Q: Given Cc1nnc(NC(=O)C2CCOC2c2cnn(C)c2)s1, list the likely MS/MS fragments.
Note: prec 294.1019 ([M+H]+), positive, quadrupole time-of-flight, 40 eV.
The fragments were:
94.0641 5
95.0612 42 C5H7N2+
99.0010 16 C3H3N2S+
99.0042 8
109.0404 11 C5H5N2O+
109.0776 12 C6H9N2+
116.0283 50 C3H6N3S+
122.0829 8 C7H10N2+
123.0915 24 C7H11N2+
133.0769 32 C8H9N2+
142.0078 100 C4H4N3OS+
144.0024 9
151.0869 21 C8H11N2O+
151.0916 6
153.1027 32 C8H13N2O+
179.0817 10 C9H11N2O2+
Ion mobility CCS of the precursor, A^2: 163.6
